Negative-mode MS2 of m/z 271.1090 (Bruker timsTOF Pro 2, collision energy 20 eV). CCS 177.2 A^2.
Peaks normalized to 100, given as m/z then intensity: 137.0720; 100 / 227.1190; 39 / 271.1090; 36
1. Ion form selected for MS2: [M-H]-
2. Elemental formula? C15H16N2O3
3. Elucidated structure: CC(C)c1cc(=O)n(Cc2ccc(C(=O)O)cc2)cn1
